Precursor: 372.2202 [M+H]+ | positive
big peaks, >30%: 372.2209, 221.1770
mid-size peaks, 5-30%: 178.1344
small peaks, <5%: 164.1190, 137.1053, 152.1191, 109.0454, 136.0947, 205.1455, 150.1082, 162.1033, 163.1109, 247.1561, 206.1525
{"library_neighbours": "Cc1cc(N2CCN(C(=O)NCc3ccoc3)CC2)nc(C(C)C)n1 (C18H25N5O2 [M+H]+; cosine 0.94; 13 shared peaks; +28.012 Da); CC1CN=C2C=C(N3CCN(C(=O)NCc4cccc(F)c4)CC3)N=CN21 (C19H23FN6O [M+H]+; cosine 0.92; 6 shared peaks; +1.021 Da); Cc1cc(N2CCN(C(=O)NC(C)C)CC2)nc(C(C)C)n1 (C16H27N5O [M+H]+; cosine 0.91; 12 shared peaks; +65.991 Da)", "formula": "C20H26FN5O", "fragments": "178.1344 C10H16N3+, 109.0454 C7H6F+", "smiles": "Cc1cc(N2CCN(C(=O)NCc3ccc(F)cc3)CC2)nc(C(C)C)n1", "instrument": "Bruker timsTOF Pro 2", "collision_energy": "stepped 20/40/60 eV", "ccs": "182.3"}
